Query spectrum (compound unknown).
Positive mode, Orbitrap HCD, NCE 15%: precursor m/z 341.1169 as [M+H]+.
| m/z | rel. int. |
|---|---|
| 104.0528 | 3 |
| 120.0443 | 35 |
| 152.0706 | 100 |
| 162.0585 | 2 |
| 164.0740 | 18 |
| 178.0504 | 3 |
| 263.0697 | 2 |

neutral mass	340.1093
precursor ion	C15H21N2O5S+
fragments	164.0740 C6H14NO2S+; 152.0706 C8H10NO2+; 120.0443 C7H6NO+
formula	C15H20N2O5S
rdbe	7
class	Amino acids, peptides, and analogues
groups	ester; methoxy; urea; thioether; benzene ring
smiles	COC(=O)c1ccccc1NC(=O)NC(CCSC)C(=O)OC
